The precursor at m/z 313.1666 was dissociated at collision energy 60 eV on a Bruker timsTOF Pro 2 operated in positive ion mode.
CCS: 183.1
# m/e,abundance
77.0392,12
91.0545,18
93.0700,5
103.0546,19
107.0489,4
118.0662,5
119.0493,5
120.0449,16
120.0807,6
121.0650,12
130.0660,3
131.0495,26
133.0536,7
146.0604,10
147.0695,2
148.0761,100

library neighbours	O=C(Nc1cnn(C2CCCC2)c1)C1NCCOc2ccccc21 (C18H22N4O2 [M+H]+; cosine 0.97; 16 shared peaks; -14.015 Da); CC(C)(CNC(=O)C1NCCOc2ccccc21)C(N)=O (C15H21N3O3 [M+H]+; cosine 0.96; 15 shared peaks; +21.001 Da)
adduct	[M+H]+
formula	C17H20N4O2
groups	amide, secondary amine, benzene ring, pyrazole
smiles	O=C(Nc1cnn(C2CCC2)c1)C1NCCOc2ccccc21
name	N-(1-cyclobutyl-1H-pyrazol-4-yl)-2,3,4,5-tetrahydro-1,4-benzoxazepine-5-carboxamide
